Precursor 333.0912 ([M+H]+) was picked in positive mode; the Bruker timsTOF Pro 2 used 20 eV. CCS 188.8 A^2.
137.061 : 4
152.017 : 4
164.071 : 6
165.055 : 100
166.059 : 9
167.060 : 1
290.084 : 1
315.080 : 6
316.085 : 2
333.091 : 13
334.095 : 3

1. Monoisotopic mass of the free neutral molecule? 332.0831
2. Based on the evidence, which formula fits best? C16H16N2O4S
3. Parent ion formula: C16H17N2O4S+
4. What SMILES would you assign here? COc1cc(CNC(=O)c2csc(C3CC3)n2)ccc1C(=O)O
5. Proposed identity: 4-{[(2-cyclopropyl-1,3-thiazol-4-yl)formamido]methyl}-2-methoxybenzoic acid
